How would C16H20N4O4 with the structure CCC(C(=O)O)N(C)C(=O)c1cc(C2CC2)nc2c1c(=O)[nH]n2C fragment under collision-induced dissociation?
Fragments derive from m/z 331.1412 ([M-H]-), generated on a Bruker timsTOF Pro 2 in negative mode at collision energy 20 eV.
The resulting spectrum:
- big peaks: 287.1515 [C15H19N4O2-]
- mid-size peaks: 217.0858 259.1566 [C14H19N4O-] 272.1277 331.1411 [C16H19N4O4-]
- small peaks: 188.0829 [C10H10N3O-]
Collision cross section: 251.3
